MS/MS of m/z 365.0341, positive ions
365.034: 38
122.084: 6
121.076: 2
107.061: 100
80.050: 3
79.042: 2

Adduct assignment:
[M+H]+
Mass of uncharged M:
364.0260
Molecular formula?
C14H12ClF3N2O2S
Ring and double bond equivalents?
8
Resolved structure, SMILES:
CCN(c1cccnc1)S(=O)(=O)c1ccc(Cl)c(C(F)(F)F)c1
Identity:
4-chloro-N-ethyl-N-(pyridin-3-yl)-3-(trifluoromethyl)benzene-1-sulfonamide
MS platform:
Bruker timsTOF Pro 2
Energy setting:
stepped 20/40/60 eV
Collision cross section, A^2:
176.6
